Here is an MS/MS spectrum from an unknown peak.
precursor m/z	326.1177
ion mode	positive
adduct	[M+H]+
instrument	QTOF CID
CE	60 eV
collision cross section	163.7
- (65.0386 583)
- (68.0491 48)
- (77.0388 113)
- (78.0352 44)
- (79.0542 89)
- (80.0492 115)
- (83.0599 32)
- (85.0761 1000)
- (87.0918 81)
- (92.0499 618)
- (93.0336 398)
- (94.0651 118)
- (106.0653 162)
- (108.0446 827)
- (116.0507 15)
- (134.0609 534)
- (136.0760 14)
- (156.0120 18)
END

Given [M+H]+, one obtains M = 326.1177 - 1.0073 = 325.1104 Da.
Mass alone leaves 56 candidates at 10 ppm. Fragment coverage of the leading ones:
C15H15N7S -1.7 ppm, 100%
C14H19N3O4S +2.4 ppm, 100%
C16H21Cl2N3 -2.6 ppm, 100%
Both C14H19N3O4S and C15H15N7S account for the product ions equally. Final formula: C14H19N3O4S (+2.4 ppm, RDBE 7).
Given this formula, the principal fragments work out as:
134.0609 C8H8NO+, loss of C6H12N2O3S
108.0446 C6H6NO+, loss of C8H14N2O3S
106.0653 C7H8N+, loss of C7H12N2O4S
94.0651 C6H8N+, loss of C8H12N2O4S
93.0336 C6H5O+, loss of C8H15N3O3S
92.0499 C6H6N+, loss of C8H14N2O4S
85.0761 C4H9N2+, loss of C10H11NO4S
Likely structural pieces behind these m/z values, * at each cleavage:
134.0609 *c1ccc(NC(C)=O)cc1
94.0651 *Nc1ccc(*)cc1
92.0499 *Nc1ccc(*)cc1
85.0761 *N1CCN(*)CC1
Output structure c1cc(NC(C)=O)ccc1S(=O)(=O)N1CCN(C(C)=O)CC1, formula C14H19N3O4S.
